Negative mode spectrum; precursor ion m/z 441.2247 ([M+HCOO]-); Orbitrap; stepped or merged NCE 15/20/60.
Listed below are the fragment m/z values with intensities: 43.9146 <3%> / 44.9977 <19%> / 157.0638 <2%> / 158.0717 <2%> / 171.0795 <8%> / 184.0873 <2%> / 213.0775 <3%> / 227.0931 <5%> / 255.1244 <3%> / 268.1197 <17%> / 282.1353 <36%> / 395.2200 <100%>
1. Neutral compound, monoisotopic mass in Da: 396.2274
2. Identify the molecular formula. C21H28N6O2
3. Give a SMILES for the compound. CNc1ncnc2cc(C(=O)N3CCN(CC(=O)N4CCCCC4)CC3)ccc12
